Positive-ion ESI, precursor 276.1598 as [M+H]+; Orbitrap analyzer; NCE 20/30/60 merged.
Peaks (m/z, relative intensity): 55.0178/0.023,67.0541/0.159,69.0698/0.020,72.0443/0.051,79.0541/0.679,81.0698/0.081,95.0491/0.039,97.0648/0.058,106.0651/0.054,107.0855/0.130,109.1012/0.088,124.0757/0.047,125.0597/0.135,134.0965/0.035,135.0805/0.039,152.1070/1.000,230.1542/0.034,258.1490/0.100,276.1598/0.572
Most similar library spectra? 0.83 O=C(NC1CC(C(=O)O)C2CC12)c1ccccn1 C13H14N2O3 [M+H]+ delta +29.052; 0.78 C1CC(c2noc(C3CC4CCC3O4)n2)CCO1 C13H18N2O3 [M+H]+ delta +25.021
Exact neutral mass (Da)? 275.1521
Formula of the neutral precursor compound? C16H21NO3
Give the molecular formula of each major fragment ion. 152.1070 C9H14NO+; 79.0541 C6H7+; 67.0541 C5H7+
double_bond_equivalents: 7
Can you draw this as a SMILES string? OC(=O)C1CC=CC(NC(=O)C2CC3C=CC2CC3)C1
